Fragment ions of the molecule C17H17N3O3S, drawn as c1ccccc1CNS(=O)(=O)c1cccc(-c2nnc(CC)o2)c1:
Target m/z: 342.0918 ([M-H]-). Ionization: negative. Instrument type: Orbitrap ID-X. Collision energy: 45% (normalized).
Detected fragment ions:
63.962 (19, O2S-), 64.970 (100, HO2S-), 102.034 (39), 117.045 (3, C7H5N2-), 118.029 (4), 146.024 (2), 148.993 (4, C7H3NOS-), 165.996 (23, C7H4NO2S-), 168.012 (3, C7H6NO2S-), 170.027 (3, C7H8NO2S-), 173.071 (36, C10H9N2O-), 207.092 (50), 237.033 (5, C10H9N2O3S-), 271.054 (90), 278.129 (2), 342.091 (4, C17H16N3O3S-)
